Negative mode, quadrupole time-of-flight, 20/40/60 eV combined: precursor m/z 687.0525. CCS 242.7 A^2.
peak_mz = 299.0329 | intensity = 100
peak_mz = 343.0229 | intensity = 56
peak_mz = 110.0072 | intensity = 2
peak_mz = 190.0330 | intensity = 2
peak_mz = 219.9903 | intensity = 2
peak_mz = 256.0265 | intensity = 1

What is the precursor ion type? [2M-H]-. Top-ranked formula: C16H12N2O3S2. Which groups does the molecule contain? carboxylic acid; amide; pyridine; thiophene. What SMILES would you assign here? O=C(O)c1cccc(C(=O)NC(c2cccs2)c2cccs2)n1.
